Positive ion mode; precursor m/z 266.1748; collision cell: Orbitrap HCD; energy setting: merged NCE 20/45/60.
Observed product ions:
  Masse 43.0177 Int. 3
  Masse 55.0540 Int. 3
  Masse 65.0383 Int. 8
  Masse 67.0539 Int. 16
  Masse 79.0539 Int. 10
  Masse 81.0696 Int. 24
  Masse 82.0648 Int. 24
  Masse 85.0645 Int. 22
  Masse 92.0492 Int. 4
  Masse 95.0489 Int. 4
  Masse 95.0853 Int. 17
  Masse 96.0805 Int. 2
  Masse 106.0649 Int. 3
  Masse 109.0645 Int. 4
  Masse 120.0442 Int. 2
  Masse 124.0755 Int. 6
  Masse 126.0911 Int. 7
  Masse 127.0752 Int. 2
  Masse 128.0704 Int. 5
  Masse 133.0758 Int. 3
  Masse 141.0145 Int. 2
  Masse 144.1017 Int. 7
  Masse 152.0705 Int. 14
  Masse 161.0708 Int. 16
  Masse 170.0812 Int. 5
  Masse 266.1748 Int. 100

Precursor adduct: [M+H]+. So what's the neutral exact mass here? 265.1678. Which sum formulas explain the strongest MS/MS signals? 85.0645 C5H9O+, 82.0648 C5H8N+, 81.0696 C6H9+. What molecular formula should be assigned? C15H23NO3. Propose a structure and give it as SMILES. O=C(O)CC1CCN(C(=O)C2CCC=CCC2)CC1.
